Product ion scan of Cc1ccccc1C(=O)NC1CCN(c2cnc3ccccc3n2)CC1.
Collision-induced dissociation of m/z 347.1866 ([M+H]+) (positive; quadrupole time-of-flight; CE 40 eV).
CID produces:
# abundant
91.055 [C7H7+] 119.050 [C8H7O+]
# less abundant
158.072 [C9H8N3+]
# low abundance
184.088 [C11H10N3+] 212.119 [C13H14N3+]
